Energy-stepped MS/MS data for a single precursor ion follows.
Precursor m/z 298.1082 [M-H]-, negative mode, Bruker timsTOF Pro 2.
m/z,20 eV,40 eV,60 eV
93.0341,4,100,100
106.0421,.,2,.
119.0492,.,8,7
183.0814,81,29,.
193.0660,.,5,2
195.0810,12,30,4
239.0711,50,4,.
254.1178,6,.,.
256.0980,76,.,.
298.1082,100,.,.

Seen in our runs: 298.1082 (C17H16NO4-) tops the low-energy scan, 93.0341 (C6H5O-) tops the high-energy scan.
Q: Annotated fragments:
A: 256.0980 C15H14NO3-, 239.0711 C15H11O3-, 195.0810 C14H11O-, 183.0814 C13H11O-, 93.0341 C6H5O-
Q: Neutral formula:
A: C17H17NO4
Q: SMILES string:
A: CC(=O)NC(Cc1cccc(Oc2ccccc2)c1)C(=O)O
